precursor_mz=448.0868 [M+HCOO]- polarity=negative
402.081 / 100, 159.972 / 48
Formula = C17H23Cl2N3O2S
Smiles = O=C(NCC1(N2CCOCC2)CCSCC1)Nc1ccc(Cl)c(Cl)c1
Instrument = Orbitrap ID-X
Collision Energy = NCE 20%
